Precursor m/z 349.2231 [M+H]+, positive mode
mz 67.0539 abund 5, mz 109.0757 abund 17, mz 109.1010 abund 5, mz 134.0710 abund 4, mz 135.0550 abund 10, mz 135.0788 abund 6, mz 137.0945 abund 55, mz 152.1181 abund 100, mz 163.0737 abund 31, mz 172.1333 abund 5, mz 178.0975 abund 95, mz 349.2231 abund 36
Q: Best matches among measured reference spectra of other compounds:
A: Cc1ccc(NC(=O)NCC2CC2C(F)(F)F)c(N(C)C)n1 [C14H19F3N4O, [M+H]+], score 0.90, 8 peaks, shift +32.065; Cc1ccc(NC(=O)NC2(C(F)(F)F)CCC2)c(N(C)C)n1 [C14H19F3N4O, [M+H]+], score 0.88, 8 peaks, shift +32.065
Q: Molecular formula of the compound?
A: C18H28N4O3
Q: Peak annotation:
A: 178.0975 C9H12N3O+, 163.0737 C8H9N3O+, 152.1181 C8H14N3+, 137.0945 C7H11N3+, 135.0788 C7H9N3+, 135.0550 C7H7N2O+, 109.1010 C8H13+, 109.0757 C6H9N2+
Q: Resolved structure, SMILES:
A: Cc1ccc(NC(=O)NC(C)C2CC(C(=O)O)C2(C)C)c(N(C)C)n1
Q: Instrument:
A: Orbitrap ID-X
Q: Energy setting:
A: NCE 20/30/60 merged
